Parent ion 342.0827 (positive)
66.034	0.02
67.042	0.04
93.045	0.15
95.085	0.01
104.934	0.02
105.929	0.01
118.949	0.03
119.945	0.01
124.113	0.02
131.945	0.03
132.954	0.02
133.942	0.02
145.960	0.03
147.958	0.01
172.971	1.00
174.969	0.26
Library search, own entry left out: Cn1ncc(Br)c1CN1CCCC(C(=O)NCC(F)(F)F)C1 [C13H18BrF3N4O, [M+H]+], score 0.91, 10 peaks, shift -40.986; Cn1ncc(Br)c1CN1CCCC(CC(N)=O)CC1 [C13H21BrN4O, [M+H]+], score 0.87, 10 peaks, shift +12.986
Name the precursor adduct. [M+H]+
MONOISOTOPIC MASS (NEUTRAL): 341.0739
What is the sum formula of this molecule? C14H20BrN3O2
Precursor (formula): C14H21BrN3O2+
Exercise: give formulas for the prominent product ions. 172.971 C5H6BrN2+; 93.045 C5H5N2+; 67.042 C4H5N+
Inferred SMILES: Cn1ncc(Br)c1CN1CC2CCCCC2C1C(=O)O
Which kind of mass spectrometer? Bruker timsTOF Pro 2
Energy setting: 60 eV
Collision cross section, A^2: 165.7
